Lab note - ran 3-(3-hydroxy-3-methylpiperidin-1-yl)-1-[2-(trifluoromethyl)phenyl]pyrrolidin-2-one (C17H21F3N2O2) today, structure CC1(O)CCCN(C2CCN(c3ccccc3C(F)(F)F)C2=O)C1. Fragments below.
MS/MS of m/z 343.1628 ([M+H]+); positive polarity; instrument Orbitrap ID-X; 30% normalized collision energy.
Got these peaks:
Product m/z = 325.1522, 97.0881, 124.1115, 232.0537, 96.0802, 257.0895, 82.0645, 343.1631, 98.0958, 174.0521, 153.0094, 123.0432, 164.1069
norm. int. = 100, 28, 19, 19, 13, 11, 3, 3, 3, 2, 2, 2, 2
